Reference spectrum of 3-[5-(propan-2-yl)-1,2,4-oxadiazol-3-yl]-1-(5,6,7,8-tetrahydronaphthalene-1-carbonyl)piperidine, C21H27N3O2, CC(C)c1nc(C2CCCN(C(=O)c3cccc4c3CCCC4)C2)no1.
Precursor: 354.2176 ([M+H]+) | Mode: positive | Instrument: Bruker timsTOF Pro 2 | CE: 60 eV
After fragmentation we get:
over 30%: m/z 91.055, 131.086
5 to 30%: m/z 115.055, 116.063, 129.071, 159.081
up to 5%: m/z 103.055, 128.063
CCS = 185.2
